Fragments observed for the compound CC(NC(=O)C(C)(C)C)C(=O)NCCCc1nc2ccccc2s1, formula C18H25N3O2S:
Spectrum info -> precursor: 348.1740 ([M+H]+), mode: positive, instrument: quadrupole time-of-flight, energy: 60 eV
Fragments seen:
**DOMINANT (30-100%)** 176.053 [C10H10NS+]
**INTERMEDIATE (5-30%)** 148.022 [C8H6NS+] 109.011 178.050
**MINOR (0-5%)** 136.023 [C7H6NS+] 143.073
Collision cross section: 184.5
